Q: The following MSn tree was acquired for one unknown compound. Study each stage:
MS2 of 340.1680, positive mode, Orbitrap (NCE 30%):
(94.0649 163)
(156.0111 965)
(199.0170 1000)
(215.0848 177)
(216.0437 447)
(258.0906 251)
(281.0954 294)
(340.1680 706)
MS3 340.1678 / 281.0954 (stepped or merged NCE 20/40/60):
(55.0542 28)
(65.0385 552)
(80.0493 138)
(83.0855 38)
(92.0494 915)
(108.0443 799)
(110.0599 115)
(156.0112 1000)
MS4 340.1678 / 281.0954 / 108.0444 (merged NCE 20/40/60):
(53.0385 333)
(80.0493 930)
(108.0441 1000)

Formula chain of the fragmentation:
C16H26N3O3S+, minus C3H9N gives C13H17N2O3S+, minus C7H11NO2S gives C6H6NO+
Adduct: [M+H]+
Formula: C16H25N3O3S
Smiles: CC(C)NS(=O)(=O)c1ccc(NC(=O)NC2CCCCC2)cc1
